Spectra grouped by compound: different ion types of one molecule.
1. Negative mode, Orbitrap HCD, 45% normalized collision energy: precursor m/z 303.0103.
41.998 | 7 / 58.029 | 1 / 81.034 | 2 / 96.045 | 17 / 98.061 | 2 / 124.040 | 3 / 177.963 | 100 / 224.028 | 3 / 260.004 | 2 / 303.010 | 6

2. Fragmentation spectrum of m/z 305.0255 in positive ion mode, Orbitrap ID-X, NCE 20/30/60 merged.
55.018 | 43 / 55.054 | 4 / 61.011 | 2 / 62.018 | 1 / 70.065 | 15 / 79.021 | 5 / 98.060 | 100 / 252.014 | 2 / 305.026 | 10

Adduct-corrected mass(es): 304.0176 from 303.0103 as [M-H]-, 304.0182 from 305.0255 as [M+H]+.
Question: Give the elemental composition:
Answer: C12H11Cl2FN2O2
Question: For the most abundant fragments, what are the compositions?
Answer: from the [M+H]+ precursor, 98.060 C5H8NO+; 70.065 C4H8N+; 55.054 C4H7+; 55.018 C3H3O+
Question: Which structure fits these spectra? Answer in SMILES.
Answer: O=C1CCCC(C(=O)Nc2cc(Cl)c(F)c(Cl)c2)N1
